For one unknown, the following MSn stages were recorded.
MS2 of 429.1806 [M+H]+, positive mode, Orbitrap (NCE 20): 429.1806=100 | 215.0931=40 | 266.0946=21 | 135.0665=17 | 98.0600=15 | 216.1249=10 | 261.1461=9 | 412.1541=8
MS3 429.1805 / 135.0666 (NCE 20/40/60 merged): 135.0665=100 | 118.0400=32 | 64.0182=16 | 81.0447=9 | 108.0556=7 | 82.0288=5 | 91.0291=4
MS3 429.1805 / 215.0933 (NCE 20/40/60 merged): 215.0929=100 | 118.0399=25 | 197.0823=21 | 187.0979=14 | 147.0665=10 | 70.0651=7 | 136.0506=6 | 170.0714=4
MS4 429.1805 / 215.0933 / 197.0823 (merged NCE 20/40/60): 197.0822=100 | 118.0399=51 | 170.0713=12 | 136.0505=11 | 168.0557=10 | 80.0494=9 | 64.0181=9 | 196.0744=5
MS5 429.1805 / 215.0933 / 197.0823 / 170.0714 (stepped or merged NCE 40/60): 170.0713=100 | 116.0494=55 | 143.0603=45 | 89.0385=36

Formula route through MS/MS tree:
C21H26ClN6O2+, minus C15H19ClN2O2 gives C6H7N4+
C21H26ClN6O2+, minus C10H15ClN2O gives C11H11N4O+, minus H2O gives C11H9N4+, minus CHN gives C10H8N3+
1. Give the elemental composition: C21H25ClN6O2
2. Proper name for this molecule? capivasertib
3. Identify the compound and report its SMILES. NC1(C(=O)NC(CCO)c2ccc(Cl)cc2)CCN(c2ncnc3[nH]ccc23)CC1
